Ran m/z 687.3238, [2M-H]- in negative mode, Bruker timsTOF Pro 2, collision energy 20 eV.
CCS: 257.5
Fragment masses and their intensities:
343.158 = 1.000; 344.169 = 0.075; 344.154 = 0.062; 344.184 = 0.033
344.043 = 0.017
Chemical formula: C18H21FN4O2.
